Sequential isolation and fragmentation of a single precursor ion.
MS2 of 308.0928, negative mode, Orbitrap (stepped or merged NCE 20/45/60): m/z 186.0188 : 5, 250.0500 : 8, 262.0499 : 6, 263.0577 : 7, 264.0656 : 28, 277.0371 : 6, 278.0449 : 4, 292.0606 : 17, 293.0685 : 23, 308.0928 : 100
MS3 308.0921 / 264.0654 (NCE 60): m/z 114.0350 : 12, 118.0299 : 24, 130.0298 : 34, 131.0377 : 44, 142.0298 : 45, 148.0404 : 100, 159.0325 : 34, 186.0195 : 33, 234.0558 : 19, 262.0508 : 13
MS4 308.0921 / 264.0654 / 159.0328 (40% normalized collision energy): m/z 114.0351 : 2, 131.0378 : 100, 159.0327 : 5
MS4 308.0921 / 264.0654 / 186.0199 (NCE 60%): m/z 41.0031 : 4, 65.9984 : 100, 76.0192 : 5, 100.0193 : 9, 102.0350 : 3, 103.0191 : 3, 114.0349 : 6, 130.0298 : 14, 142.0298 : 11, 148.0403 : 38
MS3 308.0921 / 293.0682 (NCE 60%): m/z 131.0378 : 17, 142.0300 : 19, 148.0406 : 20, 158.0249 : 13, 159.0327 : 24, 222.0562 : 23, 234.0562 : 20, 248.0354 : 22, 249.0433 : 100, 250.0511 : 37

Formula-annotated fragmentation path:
C18H14NO4-, minus C2H4O gives C16H10NO3-, minus C7H5O gives C9H5NO2-
C18H14NO4-, minus C2H4O gives C16H10NO3-, minus C6H6 gives C10H4NO3-
C18H14NO4-, minus CH3 gives C17H11NO4-
Q: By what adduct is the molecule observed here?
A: [M-H]-
Q: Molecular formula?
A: C18H15NO4
Q: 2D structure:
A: COc1cc(OC)c2c(=O)c(C(=O)c3ccccc3)c[nH]c2c1
